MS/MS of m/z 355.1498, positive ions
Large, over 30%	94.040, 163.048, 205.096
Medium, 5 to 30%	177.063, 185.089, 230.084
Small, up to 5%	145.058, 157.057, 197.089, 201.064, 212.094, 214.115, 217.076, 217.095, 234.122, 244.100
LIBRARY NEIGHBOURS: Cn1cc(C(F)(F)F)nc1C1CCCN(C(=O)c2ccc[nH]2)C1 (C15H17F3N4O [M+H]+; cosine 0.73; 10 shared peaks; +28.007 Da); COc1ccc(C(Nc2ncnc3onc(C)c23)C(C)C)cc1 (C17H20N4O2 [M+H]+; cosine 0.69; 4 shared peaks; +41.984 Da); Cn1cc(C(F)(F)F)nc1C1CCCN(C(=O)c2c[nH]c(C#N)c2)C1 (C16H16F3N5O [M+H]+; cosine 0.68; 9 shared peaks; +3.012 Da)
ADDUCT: [M+H]+
NEUTRAL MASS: 354.1416
CANDIDATE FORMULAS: C15H17F3N6O (+2.6 ppm), C13H23FN2O8 (-3.7 ppm), C15H27ClO7 (-5.7 ppm), C14H27FN2O3S2 (-6.2 ppm), C19H24ClFO3 (+7.7 ppm); 73 CHNOPSFCl formulas within 10 ppm
FORMULA: C15H17F3N6O
FRAGMENTS: 234.122 C10H15F3N3+; 217.095 C10H12F3N2+; 205.096 C9H12F3N2+; 185.089 C9H11F2N2+; 177.063 C7H8F3N2+; 163.048 C6H6F3N2+; 157.057 C7H7F2N2+; 94.040 C4H4N3+
SMILES: Cn1cc(C(F)(F)F)nc1C1CCCN(C(=O)c2nccnc2N)C1
NAME: 3-{3-[1-methyl-4-(trifluoromethyl)-1H-imidazol-2-yl]piperidine-1-carbonyl}pyrazin-2-amine
INSTRUMENT: Bruker timsTOF Pro 2
COLLISION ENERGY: 60 eV
CCS: 171.1
